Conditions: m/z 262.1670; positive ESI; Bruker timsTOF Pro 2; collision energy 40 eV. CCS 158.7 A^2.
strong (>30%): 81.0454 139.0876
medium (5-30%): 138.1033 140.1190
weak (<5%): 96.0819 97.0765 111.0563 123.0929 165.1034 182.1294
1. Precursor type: [M+H]+
2. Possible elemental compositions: C10H20FN5O2 (-1.5 ppm), C13H19N5O (+2.9 ppm), C11H24N3O2P (-3.4 ppm), C13H27NS2 (+4.7 ppm), C12H23NO5 (+8.0 ppm); 8 CHNOPSFCl formulas within 10 ppm
3. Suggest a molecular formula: C13H19N5O
4. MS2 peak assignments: 139.0876 C7H11N2O+, 138.1033 C7H12N3+, 81.0454 C4H5N2+
5. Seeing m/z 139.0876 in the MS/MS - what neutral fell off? C6H9N3
6. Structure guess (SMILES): Cc1nnc(C2CCCN(Cc3cc[nH]n3)C2C)o1
